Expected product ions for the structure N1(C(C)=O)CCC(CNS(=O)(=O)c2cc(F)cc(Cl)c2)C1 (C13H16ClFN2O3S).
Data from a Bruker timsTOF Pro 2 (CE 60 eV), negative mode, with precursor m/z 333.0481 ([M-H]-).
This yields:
m/z (Th)   rel_int
=====================
63.964     31
64.971     67
109.010    11
128.991    100
144.001    87
144.986    26
192.950    9
192.954    40
Collision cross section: 175.1
